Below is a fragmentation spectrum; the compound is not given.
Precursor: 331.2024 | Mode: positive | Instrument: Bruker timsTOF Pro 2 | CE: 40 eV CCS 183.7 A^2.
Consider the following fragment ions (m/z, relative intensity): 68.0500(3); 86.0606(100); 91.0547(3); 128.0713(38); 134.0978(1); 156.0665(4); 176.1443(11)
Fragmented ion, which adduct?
[M+H]+
MONOISOTOPIC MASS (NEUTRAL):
330.1943
Fragment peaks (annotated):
176.1443 C12H18N+, 156.0665 C7H10NO3+, 128.0713 C6H10NO2+, 91.0547 C7H7+, 86.0606 C4H8NO+
Neutral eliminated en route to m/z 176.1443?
C7H9NO3
Suggest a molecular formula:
C19H26N2O3
What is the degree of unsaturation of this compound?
8
Propose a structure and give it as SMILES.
CC(=O)N1CC(O)CC1C(=O)N1CC(c2ccccc2)(C(C)C)C1
